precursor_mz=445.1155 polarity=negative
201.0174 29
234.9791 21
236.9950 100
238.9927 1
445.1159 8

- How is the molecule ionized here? [M-H]-
- Possible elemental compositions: C23H24ClFN2O2S (-0.7 ppm), C18H27ClF3O5P (-2.0 ppm), C16H29ClFN2O5PS (+4.6 ppm); 310 CHNOPSFCl formulas within 10 ppm
- State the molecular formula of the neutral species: C23H24ClFN2O2S
- Fragment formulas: 236.9950 C12H7ClFS-, 234.9791 C12H5ClFS-, 201.0174 C12H6FS-
- Hydrogen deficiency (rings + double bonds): 12
- Top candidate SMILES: O=C(NC1CCC(N2CCCC2=O)CC1)c1c(F)cccc1Sc1ccc(Cl)cc1
- Which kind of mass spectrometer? Bruker timsTOF Pro 2
- Which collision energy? 20 eV
- CCS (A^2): 215.2
